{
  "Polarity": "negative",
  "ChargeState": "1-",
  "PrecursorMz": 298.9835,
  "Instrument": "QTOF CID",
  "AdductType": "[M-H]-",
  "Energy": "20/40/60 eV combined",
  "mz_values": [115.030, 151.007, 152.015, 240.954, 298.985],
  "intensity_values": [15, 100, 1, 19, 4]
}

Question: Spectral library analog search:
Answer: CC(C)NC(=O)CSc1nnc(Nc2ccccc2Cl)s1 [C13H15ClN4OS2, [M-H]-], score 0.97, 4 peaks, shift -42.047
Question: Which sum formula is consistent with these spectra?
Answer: C10H9ClN4OS2
Question: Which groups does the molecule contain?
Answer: amide, aniline nitrogen, thioether, benzene ring, aryl chloride
Question: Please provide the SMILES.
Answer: NC(=O)CSc1nnc(Nc2ccccc2Cl)s1
Question: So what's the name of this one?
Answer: 2-({5-[(2-chlorophenyl)amino]-1,3,4-thiadiazol-2-yl}sulfanyl)acetamide
